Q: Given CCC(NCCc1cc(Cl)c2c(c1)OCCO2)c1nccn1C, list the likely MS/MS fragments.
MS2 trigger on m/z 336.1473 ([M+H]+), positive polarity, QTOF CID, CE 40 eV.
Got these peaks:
83.061/22%, 95.061/3%, 123.092/100%, 162.068/6%, 197.037/25%
Collision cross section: 174.3
